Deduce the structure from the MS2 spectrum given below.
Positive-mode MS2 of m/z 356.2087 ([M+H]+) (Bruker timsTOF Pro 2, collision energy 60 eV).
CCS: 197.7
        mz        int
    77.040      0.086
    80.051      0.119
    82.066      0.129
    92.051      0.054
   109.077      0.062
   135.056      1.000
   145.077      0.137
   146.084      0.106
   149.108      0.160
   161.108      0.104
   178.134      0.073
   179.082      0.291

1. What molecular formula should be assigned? C19H25N5O2
2. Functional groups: amide; pyrazole; pyrimidine
3. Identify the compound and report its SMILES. CC1Cc2c(C(=O)N3CCc4nc(C(C)C)ncc4C3)n[nH]c2C(C)O1
